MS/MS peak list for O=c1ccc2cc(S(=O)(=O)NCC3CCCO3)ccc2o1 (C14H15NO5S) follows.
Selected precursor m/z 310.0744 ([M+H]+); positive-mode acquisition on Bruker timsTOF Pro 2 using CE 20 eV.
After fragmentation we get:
m/z;Int.
208.9912;100
226.0177;75
84.0810;51
85.0652;51
310.0755;30
238.0172;27
147.0450;24
67.0544;15
164.0380;10
71.0492;9
161.0246;6
173.0342;6
145.0290;5
210.9847;4
192.9959;4
238.0242;4
Collision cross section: 169.2
